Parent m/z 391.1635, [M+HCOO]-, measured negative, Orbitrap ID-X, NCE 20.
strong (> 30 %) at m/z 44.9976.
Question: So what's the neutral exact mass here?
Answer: 346.1654
Question: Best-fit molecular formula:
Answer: C18H18N8
Question: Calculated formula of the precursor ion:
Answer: C19H19N8O2-
Question: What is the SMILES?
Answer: Cc1nnc2ccc(N3CC4CN(c5cccnc5C#N)CC4C3)nn12
